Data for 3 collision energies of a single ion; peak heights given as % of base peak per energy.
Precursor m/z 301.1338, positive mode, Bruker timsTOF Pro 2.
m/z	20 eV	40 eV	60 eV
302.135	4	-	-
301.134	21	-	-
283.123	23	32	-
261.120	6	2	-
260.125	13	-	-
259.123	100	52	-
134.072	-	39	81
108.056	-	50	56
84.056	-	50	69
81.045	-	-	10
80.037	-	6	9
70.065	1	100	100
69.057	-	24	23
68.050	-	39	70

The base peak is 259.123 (C10H19N4O2S+) when the collision energy is low and 70.065 (C4H8N+) when it is high.
{"adduct": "[M+H]+", "fragments": "283.123 C12H19N4O2S+; 259.123 C10H19N4O2S+; 134.072 C7H8N3+; 108.056 C5H6N3+; 84.056 C3H6N3+; 81.045 C4H5N2+; 70.065 C4H8N+; 69.057 C4H7N+", "formula": "C12H20N4O3S", "smiles": "CCCS(=O)(=O)N1CCC(n2ccc(NC(C)=O)n2)C1", "name": "N-{1-[1-(propane-1-sulfonyl)pyrrolidin-3-yl]-1H-pyrazol-3-yl}acetamide"}
